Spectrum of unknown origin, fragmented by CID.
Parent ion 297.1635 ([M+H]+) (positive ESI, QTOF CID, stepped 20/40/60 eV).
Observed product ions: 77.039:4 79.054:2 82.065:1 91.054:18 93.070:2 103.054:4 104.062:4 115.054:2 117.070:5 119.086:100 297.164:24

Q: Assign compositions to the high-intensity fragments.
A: 119.086 C9H11+; 117.070 C9H9+; 104.062 C8H8+; 103.054 C8H7+; 91.054 C7H7+
Q: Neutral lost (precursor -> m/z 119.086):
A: C6H14N2O2S
Q: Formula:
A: C15H24N2O2S
Q: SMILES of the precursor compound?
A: c1ccc(CN2CCC(NS(C)(=O)=O)CC2)c(C)c1C
